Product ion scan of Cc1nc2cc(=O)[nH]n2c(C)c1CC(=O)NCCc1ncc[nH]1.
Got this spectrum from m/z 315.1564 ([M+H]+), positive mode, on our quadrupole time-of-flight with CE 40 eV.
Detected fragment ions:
m_z: 95.0582 ab: 0.14
m_z: 95.0609 ab: 0.56 ann: C5H7N2+
m_z: 109.0756 ab: 0.05
m_z: 112.0870 ab: 0.36 ann: C5H10N3+
m_z: 124.0512 ab: 0.05
m_z: 127.0496 ab: 0.06
m_z: 133.0571 ab: 0.05
m_z: 133.0731 ab: 0.06
m_z: 140.1170 ab: 0.08
m_z: 148.0867 ab: 0.05 ann: C8H10N3+
m_z: 170.0821 ab: 0.05
m_z: 176.0816 ab: 1.00 ann: C9H10N3O+
m_z: 178.0889 ab: 0.08
m_z: 192.1156 ab: 0.06
m_z: 204.0711 ab: 0.09
m_z: 204.0767 ab: 0.11 ann: C10H10N3O2+
m_z: 204.0796 ab: 0.15
m_z: 205.0780 ab: 0.06
m_z: 205.0809 ab: 0.12
m_z: 224.1149 ab: 0.07
CCS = 171.6
